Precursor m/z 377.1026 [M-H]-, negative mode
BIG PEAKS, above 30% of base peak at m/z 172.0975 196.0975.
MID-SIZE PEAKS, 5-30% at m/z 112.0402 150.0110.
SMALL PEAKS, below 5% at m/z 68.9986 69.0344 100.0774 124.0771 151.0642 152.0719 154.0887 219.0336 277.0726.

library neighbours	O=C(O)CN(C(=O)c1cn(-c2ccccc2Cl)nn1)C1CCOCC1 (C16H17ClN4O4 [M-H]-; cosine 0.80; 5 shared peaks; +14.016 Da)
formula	C17H19ClN4O4
precursor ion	C17H18ClN4O4-
smiles	O1CCCC1CN(CCC(=O)O)C(=O)c1cn(-c2ccccc2Cl)nn1
instrument	Bruker timsTOF Pro 2
collision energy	40 eV
ccs	198.4
